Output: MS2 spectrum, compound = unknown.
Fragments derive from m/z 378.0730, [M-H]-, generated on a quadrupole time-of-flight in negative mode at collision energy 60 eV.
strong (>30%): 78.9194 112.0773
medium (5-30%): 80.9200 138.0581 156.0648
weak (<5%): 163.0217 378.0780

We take [M-H]-, so the intact neutral weighs 378.0730 + 1.0073 = 379.0803 Da.
Allowing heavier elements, C18H22BrNO3 fits at +5.2 ppm (RDBE 8).
Annotated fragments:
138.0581 C7H8NO2-, loss of C11H13BrO
112.0773 C6H10NO-, loss of C12H11BrO2
78.9194 Br-, loss of C18H21NO3; bromide
With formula C18H22BrNO3, the structure that explains the spectrum is O=C(O)C1CCC(C(=O)NC2CCCCc3cc(Br)ccc32)C1.
